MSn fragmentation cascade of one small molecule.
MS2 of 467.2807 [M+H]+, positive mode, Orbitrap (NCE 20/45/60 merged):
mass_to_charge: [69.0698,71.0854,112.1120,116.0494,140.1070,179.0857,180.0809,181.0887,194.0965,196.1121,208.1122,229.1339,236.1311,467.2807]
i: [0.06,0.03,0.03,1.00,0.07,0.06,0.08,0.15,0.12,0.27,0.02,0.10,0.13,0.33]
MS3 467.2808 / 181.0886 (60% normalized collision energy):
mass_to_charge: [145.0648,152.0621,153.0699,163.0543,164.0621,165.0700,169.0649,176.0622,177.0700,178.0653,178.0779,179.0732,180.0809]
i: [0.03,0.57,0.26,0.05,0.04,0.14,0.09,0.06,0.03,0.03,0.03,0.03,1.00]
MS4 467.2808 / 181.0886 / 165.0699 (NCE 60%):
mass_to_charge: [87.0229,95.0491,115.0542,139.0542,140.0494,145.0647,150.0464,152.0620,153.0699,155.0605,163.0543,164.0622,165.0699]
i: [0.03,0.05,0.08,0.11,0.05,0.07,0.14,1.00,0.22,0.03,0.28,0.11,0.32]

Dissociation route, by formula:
C30H35N4O+, minus C17H24N3O gives C13H11N+, minus H2N gives C13H9+
Best-fit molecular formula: C30H34N4O. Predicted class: Organoheterocyclic compounds > Diazinanes > Piperazines. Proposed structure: C(#N)c1ccc(CNC(=O)CCCCCN2CCN(c3ccccc3-c3ccccc3)CC2)cc1. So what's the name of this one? 4-(1,1'-Biphenyl)-2-yl-N-((4-cyanophenyl)methyl)-1-piperazinehexanamide.
